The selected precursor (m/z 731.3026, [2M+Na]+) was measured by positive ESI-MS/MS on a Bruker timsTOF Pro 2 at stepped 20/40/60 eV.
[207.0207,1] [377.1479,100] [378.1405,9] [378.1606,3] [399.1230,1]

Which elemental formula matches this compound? C20H22N2O4
Assign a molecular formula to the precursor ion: C40H44N4NaO8+
SMILES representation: CN(c1ccccc1)c1ccccc1C(=O)N1CCOC(CC(=O)O)C1
